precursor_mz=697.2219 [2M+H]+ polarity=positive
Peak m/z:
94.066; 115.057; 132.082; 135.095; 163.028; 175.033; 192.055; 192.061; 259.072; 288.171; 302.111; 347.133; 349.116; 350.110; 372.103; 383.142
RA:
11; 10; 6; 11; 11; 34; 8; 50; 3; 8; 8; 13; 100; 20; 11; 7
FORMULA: C16H20N4OS2
PRECURSOR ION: C32H41N8O2S4+
SMILES: CC1(CNC(=O)NCc2nnc(-c3ccccc3)s2)CCCS1
INSTRUMENT: Bruker timsTOF Pro 2
COLLISION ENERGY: 20/40/60 eV combined
CCS: 254.8
